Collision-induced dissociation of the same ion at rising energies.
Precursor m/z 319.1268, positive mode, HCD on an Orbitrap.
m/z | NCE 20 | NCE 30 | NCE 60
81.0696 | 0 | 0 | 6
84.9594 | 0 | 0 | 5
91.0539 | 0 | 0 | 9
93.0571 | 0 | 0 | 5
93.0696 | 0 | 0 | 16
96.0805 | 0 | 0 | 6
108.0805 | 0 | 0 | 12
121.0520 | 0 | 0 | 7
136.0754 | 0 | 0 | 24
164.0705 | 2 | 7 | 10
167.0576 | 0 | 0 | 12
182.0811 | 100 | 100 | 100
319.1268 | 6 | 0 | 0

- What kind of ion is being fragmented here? [M+H]+
- what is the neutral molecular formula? C14H17F3N2O3
- Annotated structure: CC(C)c1ccc(C(=O)N2CCOC(C(F)(F)F)C2)c(=O)[nH]1
